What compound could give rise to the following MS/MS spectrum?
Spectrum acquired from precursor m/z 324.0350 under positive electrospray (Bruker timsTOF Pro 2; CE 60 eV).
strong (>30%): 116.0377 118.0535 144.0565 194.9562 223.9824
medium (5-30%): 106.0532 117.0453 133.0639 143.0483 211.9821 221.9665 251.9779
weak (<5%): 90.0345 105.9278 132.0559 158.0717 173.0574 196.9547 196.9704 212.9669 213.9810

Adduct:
[M+H]+
Top-ranked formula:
C13H14BrN3O2
Structure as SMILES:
O=C(COCC1CC1)Nc1ncc2[nH]ccc2c1Br
